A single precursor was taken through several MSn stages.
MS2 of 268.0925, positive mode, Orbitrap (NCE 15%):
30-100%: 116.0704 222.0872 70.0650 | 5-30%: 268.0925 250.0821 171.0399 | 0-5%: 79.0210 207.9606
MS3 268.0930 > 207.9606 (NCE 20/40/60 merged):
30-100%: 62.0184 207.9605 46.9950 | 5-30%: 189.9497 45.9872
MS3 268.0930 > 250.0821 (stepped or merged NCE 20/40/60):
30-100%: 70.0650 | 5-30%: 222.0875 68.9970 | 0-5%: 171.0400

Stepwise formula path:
C11H14N3O5+ -(H2O)-> C11H12N3O4+
1. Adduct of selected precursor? [M+H]+
2. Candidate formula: C11H13N3O5
3. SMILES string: Cn1c(=O)[nH]cc(C(=O)N2CCCC2C(=O)O)c1=O
